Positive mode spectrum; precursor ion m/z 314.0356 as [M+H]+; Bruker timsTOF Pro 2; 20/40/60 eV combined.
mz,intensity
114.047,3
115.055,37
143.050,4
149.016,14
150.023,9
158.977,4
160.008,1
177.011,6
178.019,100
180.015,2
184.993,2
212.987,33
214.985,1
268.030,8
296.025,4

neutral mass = 313.0272
precursor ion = C14H14Cl2NO3+
fragments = 268.030 C13H12Cl2NO+; 212.987 C10H7Cl2O+; 177.011 C10H6ClO+; 158.977 C7H5Cl2+; 150.023 C9H7Cl+; 149.016 C9H6Cl+; 143.050 C10H7O+; 115.055 C9H7+
neutral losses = CH2O2 (formic acid (or H2O + CO)) to 268.030
formula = C14H13Cl2NO3
rdbe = 8
groups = carboxylic acid; amide; benzene ring; aryl chloride
smiles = O=C(NC1(C(=O)O)CC1)C1CC1c1ccc(Cl)cc1Cl
